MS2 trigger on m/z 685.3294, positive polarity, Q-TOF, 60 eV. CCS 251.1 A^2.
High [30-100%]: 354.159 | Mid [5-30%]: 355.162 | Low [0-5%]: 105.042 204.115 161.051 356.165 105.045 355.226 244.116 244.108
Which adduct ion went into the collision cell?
[2M+Na]+
What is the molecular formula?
C18H22FN3O2
Which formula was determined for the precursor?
C36H44F2N6NaO4+
Assign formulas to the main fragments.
354.159 C18H22FN3NaO2+, 105.042 C4H6N2Na+
Which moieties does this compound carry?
amide, benzene ring, aryl fluoride
Propose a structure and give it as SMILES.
CC(C)C(NC(=O)CCc1ccccc1F)c1nc(C2CC2)no1
